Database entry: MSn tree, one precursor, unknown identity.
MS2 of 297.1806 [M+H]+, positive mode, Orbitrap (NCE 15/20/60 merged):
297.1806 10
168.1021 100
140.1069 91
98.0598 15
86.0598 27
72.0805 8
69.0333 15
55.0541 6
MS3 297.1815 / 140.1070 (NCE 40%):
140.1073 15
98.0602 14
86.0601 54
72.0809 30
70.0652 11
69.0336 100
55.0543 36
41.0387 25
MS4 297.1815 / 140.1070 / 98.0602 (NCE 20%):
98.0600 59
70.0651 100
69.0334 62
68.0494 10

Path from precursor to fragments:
C15H25N2O4+, minus C7H11NO3 gives C8H14NO+, minus C3H6 gives C5H8NO+
{"formula": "C15H24N2O4", "smiles": "CC(C)C(C(=O)N1CC2COCC(C1)O2)N1CCCC1=O"}
